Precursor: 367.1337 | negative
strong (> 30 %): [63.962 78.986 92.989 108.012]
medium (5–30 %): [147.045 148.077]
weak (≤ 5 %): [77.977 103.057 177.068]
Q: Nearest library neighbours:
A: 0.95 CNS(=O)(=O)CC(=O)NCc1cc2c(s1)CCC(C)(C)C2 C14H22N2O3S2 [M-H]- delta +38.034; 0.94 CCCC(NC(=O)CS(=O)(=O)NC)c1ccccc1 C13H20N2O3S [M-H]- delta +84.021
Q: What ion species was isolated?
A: [M-H]-
Q: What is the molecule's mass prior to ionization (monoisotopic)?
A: 368.1406
Q: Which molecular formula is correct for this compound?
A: C17H24N2O5S
Q: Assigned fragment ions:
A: 108.012 C2H6NO2S-; 92.989 CH3NO2S-; 78.986 CH3O2S-
Q: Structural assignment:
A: CN(C1CCN(C(=O)CCc2ccc(C(=O)O)cc2)CC1)S(C)(=O)=O
Q: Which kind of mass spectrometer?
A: Bruker timsTOF Pro 2
Q: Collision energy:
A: 60 eV
Q: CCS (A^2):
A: 180.9
